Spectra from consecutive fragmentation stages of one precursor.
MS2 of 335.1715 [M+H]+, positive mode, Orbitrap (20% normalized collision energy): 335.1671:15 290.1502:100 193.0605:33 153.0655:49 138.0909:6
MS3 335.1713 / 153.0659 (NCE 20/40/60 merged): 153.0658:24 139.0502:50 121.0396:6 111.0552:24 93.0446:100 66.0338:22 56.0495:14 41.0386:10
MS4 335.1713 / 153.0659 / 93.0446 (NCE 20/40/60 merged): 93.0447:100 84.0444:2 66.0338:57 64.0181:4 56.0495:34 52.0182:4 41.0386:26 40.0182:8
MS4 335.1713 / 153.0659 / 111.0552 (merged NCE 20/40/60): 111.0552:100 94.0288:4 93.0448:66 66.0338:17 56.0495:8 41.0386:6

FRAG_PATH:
C16H23N4O4+, minus C9H14N2O2 gives C7H9N2O2+, minus C2H4O2 gives C5H5N2+
C16H23N4O4+, minus C9H14N2O2 gives C7H9N2O2+, minus C2H2O gives C5H7N2O+
Formula	C16H22N4O4
Smiles	COC(=O)c1cccc(NC(=O)CNC2(C(N)=O)CCCCC2)n1
